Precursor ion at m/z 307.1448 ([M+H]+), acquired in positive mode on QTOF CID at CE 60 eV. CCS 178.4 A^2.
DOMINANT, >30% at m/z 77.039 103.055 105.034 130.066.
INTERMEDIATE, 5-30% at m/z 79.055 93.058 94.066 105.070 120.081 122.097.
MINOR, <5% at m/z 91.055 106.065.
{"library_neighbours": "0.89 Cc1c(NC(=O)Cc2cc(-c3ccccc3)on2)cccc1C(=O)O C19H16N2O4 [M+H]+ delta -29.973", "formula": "C19H18N2O2", "fragments": "130.066 C9H8N+; 122.097 C8H12N+; 105.070 C8H9+; 105.034 C7H5O+; 103.055 C8H7+; 94.066 C6H8N+; 79.055 C6H7+; 77.039 C6H5+", "groups": "amide, benzene ring", "smiles": "CCc1ccccc1NC(=O)Cc1cc(-c2ccccc2)on1"}
